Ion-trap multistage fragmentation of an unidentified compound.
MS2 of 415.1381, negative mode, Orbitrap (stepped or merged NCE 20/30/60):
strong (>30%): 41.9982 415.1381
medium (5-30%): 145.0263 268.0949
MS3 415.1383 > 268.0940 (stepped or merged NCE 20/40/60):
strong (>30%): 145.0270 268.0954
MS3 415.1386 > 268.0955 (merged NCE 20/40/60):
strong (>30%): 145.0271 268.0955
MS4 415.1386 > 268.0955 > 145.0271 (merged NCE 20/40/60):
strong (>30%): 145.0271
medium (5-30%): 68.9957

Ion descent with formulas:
C21H18F3N4O2- -(C7H5N3O)-> C14H13F3NO- -(C7H9NO)-> C7H4F3-
Adduct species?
[M-H]-
Empirical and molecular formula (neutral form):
C21H19F3N4O2
Which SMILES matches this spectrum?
O=C(NC1(c2nc(-c3ccncc3)no2)CCCCC1)c1ccc(C(F)(F)F)cc1
